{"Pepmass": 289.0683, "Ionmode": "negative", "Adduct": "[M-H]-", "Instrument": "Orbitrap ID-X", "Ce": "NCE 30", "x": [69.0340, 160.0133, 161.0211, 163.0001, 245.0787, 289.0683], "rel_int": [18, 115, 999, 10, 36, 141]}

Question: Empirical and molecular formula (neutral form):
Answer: C13H13F3O4
Question: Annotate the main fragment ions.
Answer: 245.0787 C12H12F3O2-
Question: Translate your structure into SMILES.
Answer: O=C(O)c1ccc(OC2CCOCC2)c(C(F)(F)F)c1
